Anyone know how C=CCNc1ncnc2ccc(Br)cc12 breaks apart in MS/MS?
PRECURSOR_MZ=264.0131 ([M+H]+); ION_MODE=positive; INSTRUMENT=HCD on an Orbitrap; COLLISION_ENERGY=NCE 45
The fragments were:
big peaks, 30-100%: 264.0137 [C11H11BrN3+],237.0027,223.9822 [C8H7BrN3+],158.0839,58.0650 [C3H8N+]
mid-size peaks, 5-30%: 208.9713 [C8H6BrN2+],131.0728,41.0385 [C3H5+]
